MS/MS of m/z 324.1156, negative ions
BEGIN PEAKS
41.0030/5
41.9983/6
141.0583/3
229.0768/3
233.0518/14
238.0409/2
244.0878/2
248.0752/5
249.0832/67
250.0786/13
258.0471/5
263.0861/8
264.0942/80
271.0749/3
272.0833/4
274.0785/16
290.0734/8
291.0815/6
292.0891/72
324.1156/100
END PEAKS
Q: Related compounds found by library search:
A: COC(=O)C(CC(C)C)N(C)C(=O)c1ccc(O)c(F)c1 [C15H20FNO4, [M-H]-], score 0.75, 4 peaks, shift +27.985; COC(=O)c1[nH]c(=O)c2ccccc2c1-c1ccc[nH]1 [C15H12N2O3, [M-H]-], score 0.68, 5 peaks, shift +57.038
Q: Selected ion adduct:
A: [M-H]-
Q: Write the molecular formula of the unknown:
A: C18H16FN3O2
Q: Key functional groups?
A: ester; methoxy; aniline nitrogen; benzene ring; pyridine; aryl fluoride
Q: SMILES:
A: COC(=O)c1cnc2nc(C)ccc2c1Nc1cc(F)ccc1C
Q: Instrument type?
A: Orbitrap ID-X, MSn scans merged into one pseudo-MS2
Q: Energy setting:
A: merged NCE 20/40/45/60
